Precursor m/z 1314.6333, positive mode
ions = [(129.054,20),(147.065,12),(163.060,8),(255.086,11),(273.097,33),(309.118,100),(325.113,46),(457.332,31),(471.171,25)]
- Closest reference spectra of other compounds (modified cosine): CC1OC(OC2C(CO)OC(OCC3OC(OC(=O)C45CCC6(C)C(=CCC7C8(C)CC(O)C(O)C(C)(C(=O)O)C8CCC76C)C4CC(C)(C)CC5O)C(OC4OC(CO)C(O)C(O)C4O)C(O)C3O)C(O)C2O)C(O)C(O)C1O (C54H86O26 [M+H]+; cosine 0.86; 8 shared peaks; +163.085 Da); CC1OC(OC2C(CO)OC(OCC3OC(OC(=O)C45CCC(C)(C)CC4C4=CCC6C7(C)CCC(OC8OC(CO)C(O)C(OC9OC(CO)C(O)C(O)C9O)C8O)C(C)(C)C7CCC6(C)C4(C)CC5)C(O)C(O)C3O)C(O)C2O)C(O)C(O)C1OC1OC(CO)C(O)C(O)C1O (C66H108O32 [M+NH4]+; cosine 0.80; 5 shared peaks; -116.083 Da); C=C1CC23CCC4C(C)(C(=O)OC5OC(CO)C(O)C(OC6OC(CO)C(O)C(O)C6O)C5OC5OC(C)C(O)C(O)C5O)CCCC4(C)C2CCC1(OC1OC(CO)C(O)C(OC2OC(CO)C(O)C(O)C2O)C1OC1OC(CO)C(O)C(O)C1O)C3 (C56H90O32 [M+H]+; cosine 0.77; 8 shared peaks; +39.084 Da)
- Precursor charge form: [M+NH4]+
- Molecular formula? C60H96O30
- Which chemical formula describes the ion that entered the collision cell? C60H100NO30+
- Which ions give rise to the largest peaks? 325.113 C12H21O10+; 309.118 C12H21O9+; 273.097 C12H17O7+
- Structure, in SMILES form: CC1OC(OC2C(CO)OC(OCC3OC(OC(=O)C45CCC(C)(C)CC4C4=CCC6C7(C)CC(O)C(OC8OC(CO)C(O)C(O)C8O)C(C)(C(=O)O)C7CCC6(C)C4(C)CC5)C(OC4OC(CO)C(O)C(O)C4O)C(O)C3O)C(O)C2O)C(O)C(O)C1O
- Which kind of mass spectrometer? Orbitrap ID-X
- Collision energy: 15% (normalized)
